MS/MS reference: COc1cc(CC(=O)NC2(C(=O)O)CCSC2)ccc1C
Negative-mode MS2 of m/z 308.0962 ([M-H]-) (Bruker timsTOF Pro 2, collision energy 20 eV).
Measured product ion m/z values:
102.0383:8 135.0814:16 146.0280:43 218.1185:100 264.1065:5 308.0965:10
